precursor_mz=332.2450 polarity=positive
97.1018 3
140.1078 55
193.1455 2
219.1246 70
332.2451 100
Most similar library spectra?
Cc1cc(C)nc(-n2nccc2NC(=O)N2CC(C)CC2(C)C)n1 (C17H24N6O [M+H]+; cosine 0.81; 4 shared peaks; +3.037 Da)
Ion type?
[M+H]+
Formula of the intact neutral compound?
C18H29N5O
Can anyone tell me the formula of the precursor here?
C18H30N5O+
State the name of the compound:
1-[3-(4-cyclopropyl-4H-1,2,4-triazol-3-yl)piperidine-1-carbonyl]-2,6-dimethylpiperidine
Which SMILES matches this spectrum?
CC1CCCC(C)N1C(=O)N1CCCC(c2nncn2C2CC2)C1
Instrument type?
Bruker timsTOF Pro 2
Collision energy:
20 eV
CCS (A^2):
182.3
